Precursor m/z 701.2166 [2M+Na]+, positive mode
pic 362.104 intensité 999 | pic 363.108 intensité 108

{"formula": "C16H21NO5S", "precursor_ion": "C32H42N2NaO10S2+", "fragments": "362.104 C16H21NNaO5S+", "instrument": "Bruker timsTOF Pro 2", "collision_energy": "40 eV", "ccs": "246.6"}
